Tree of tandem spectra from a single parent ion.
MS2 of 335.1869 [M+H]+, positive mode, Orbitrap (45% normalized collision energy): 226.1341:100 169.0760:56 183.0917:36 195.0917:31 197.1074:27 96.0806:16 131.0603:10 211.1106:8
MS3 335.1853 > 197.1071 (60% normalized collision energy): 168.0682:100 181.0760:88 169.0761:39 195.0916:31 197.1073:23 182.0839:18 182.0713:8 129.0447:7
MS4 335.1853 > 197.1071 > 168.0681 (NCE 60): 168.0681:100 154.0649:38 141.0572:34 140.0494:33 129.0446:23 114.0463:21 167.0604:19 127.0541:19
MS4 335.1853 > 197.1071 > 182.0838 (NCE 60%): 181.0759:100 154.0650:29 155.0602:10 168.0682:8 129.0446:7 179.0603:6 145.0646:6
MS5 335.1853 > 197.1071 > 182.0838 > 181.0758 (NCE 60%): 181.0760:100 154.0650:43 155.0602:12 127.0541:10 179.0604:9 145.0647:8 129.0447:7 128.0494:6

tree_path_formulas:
C20H23N4O+ -(C7H10N2O)-> C13H13N2+ -(C2H5)-> C11H8N2+
C20H23N4O+ -(C7H10N2O)-> C13H13N2+ -(CH3)-> C12H10N2+ -(H)-> C12H9N2+
Neutral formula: C20H22N4O
Enter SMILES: c1cnc2nc(C3CCN(Cc4cc(C5CC5)on4)CC3)ccc2c1
